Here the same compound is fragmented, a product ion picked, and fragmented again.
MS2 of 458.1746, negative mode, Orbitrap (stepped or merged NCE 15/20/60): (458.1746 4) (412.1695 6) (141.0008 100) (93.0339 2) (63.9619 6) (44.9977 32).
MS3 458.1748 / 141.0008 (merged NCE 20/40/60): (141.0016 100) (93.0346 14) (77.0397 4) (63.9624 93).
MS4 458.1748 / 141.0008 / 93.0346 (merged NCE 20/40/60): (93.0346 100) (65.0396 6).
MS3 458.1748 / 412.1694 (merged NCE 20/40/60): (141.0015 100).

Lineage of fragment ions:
C23H28N3O5S-, minus C17H23N3O3 gives C6H5O2S-, minus OS gives C6H5O-
C23H28N3O5S-, minus CH2O2 gives C22H26N3O3S-
Adduct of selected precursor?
[M+HCOO]-
Formula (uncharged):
C22H27N3O3S
Report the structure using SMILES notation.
O=C(Nc1ccc2c(c1)CCCN2S(=O)(=O)c1ccccc1)NC1CCCCC1
